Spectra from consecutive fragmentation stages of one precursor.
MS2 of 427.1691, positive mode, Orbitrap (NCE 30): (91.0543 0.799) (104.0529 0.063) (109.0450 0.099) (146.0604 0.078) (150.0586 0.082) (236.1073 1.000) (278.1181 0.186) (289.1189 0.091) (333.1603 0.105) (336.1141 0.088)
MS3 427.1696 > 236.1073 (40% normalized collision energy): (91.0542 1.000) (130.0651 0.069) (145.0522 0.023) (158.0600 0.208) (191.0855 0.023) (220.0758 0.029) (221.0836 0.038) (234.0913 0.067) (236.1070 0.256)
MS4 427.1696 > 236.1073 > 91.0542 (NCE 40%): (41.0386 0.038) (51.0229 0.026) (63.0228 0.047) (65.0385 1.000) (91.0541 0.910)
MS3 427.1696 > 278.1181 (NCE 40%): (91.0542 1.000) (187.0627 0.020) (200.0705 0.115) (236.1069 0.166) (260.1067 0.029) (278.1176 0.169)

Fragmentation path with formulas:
C23H27N2O4S+ -(C7H13NO3S)-> C16H14NO+ -(C9H7NO)-> C7H7+
C23H27N2O4S+ -(C5H11NO2S)-> C18H16NO2+
adduct: [M+H]+
formula: C23H26N2O4S
smiles: CSCCC(NC(=O)CCn1ccc2ccc(OCc3ccccc3)cc21)C(=O)O
